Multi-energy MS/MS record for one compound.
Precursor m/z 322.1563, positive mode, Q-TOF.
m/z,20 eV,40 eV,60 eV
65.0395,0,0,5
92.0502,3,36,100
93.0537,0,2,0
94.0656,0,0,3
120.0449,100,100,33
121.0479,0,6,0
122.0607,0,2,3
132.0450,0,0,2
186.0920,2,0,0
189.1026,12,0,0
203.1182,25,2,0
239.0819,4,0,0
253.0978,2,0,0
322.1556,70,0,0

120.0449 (C7H6NO+) dominates at low energy and 92.0502 (C6H6N+) at high energy.
{"adduct": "[M+H]+", "fragments": "203.1182 C12H15N2O+; 189.1026 C11H13N2O+; 120.0449 C7H6NO+; 92.0502 C6H6N+", "formula": "C19H19N3O2", "smiles": "Cc1ccc(C(=O)N2CCCCC2c2nc3ccccc3o2)cn1"}
